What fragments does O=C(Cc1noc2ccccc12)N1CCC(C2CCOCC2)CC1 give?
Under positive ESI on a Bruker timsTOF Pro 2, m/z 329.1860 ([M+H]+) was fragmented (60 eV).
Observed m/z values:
<peaks>
> 77.039 100 [C6H5+]
> 81.070 16 [C6H9+]
> 84.081 11 [C5H10N+]
> 102.035 35 [C7H4N+]
> 104.050 42 [C7H6N+]
> 105.034 17 [C7H5O+]
> 132.045 71 [C8H6NO+]
> 170.155 30 [C10H20NO+]
</peaks>
